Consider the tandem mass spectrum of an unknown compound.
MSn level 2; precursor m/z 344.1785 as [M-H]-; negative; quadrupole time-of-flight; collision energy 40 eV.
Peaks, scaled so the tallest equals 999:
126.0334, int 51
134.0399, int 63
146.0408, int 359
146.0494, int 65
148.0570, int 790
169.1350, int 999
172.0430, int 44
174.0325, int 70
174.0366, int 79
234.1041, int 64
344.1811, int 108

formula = C19H24FN3O2
smiles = O=C(Cc1c[nH]c2cc(F)ccc12)NCCNC(=O)C1CCCCC1
name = N-[2-(cyclohexylformamido)ethyl]-2-(6-fluoro-1H-indol-3-yl)acetamide
